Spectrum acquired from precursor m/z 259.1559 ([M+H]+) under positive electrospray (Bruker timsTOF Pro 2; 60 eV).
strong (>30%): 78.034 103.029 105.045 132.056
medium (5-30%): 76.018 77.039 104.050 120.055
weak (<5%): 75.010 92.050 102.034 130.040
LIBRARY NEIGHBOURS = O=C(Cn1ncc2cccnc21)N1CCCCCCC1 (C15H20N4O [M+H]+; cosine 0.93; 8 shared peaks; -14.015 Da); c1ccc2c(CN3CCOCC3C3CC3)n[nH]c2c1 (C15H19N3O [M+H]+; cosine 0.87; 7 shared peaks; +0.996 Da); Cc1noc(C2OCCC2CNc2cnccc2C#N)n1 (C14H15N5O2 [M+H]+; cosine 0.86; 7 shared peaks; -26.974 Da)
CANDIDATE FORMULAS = C14H18N4O (+2.2 ppm), C12H23N2O2P (-4.2 ppm), C8H20F2N4O3 (-6.7 ppm); 10 CHNOPSFCl formulas within 10 ppm
FORMULA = C14H18N4O
SMILES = CC1CC(CNC(=O)Cn2ncc3cccnc32)C1
